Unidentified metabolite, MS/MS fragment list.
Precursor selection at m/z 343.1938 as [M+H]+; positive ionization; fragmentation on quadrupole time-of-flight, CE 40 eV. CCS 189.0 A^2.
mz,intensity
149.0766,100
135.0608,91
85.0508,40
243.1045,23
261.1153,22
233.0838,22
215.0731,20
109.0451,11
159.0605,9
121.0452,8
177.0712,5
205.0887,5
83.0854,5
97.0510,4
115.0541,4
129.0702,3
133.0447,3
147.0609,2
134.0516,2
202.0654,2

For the [M+H]+ case the neutral comes to 343.1938 - 1.0073 = 342.1865 Da.
Q: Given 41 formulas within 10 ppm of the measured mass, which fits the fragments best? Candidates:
C16H24F2N4O2 -0.6 ppm, 72%
C19H23FN4O +2.7 ppm, 98%
C16H27FN4OS -7.1 ppm, 72%
C12H20F2N10 +7.2 ppm, 81%
Preferred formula C19H23FN4O -- +2.7 ppm, RDBE 10, strongest fragment support.
Going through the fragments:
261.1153 C13H14FN4O+, loss of C6H10
243.1045 C13H12FN4+, loss of C6H12O
233.0838 C11H10FN4O+, loss of C8H14
215.0731 C11H8FN4+, loss of C8H16O
149.0766 C10H10F+, loss of C9H14N4O
135.0608 C9H8F+, loss of C10H16N4O
85.0508 C2H5N4+, loss of C17H19FO
Candidate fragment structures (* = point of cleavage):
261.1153 *n1cnc(NC(=O)C2(c3cccc(F)c3)CCC2)n1
149.0766 *C1(c2cccc(F)c2)CCC1
85.0508 *Nc1ncn(*)n1
Solution: N-(1-cyclohexyl-1H-1,2,4-triazol-3-yl)-1-(3-fluorophenyl)cyclobutane-1-carboxamide (C19H23FN4O), SMILES O=C(Nc1ncn(C2CCCCC2)n1)C1(c2cccc(F)c2)CCC1.
